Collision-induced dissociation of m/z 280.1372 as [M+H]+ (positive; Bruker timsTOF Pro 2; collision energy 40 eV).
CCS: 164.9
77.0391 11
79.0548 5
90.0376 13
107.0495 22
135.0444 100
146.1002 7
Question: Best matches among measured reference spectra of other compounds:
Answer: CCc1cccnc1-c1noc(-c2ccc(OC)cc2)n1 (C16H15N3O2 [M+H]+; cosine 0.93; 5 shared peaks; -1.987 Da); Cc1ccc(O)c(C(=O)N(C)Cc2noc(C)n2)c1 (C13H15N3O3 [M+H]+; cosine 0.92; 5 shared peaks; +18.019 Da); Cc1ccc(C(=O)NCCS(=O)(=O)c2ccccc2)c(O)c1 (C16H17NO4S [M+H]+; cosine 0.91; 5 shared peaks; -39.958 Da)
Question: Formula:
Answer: C15H21NO2S
Question: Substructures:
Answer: amide; phenol; thioether; benzene ring
Question: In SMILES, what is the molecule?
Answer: Cc1ccc(O)c(C(=O)N2CCSC(C)(C)CC2)c1
